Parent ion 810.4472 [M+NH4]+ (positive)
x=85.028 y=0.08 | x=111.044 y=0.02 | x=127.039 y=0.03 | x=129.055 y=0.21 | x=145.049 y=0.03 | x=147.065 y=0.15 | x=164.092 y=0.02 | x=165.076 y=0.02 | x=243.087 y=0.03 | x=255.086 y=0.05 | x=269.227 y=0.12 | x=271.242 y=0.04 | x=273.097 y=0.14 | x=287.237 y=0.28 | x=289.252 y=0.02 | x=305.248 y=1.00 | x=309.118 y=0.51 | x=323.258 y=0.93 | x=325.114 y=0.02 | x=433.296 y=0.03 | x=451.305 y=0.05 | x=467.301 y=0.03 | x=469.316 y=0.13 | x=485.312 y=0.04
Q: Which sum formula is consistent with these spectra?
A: C38H64O17
Q: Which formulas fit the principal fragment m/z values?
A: 469.316 C26H45O7+; 323.258 C20H35O3+; 309.118 C12H21O9+; 305.248 C20H33O2+; 287.237 C20H31O+; 273.097 C12H17O7+; 147.065 C6H11O4+; 129.055 C6H9O3+
Q: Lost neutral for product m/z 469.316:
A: C12H23NO10
Q: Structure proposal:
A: CC1OC(OC2C(CO)OC(OC3CCC4(C)C5CCC(C)(C(CO)OC6OC(CO)C(O)C(O)C6O)CC5=CCC4C3(C)C)C(O)C2O)C(O)C(O)C1O
Q: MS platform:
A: Orbitrap ID-X
Q: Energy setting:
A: 15% (normalized)
